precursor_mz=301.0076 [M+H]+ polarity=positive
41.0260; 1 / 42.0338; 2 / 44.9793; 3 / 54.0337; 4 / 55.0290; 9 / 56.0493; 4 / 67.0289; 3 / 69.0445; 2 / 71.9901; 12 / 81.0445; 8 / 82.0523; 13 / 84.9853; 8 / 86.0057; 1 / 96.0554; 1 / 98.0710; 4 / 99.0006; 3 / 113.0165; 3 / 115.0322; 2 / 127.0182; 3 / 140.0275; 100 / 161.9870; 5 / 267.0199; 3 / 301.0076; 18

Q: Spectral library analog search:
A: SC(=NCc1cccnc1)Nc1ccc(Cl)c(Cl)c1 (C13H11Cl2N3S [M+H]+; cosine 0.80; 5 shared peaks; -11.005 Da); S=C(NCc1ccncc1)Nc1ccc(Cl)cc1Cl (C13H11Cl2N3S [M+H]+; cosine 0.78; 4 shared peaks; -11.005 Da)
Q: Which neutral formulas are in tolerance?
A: C11H10Cl2N4S (0.0 ppm), C9H5F5N2O2S (+3.8 ppm), C11H6F2N2O4S (-4.4 ppm); 35 CHNOPSFCl formulas within 5 ppm
Q: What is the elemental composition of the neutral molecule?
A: C11H10Cl2N4S
Q: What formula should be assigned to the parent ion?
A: C11H11Cl2N4S+
Q: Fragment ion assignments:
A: 267.0199 C11H9Cl2N4+; 161.9870 C6H6Cl2N+; 140.0275 C5H6N3S+; 98.0710 C4H8N3+; 82.0523 C4H6N2+; 81.0445 C4H5N2+
Q: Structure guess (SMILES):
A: Cc1cc2n(n1)SC(Nc1cc(Cl)ccc1Cl)N2
Q: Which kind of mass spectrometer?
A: Orbitrap ID-X, MSn scans merged into one pseudo-MS2
Q: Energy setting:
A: NCE 15/20/40/60 merged
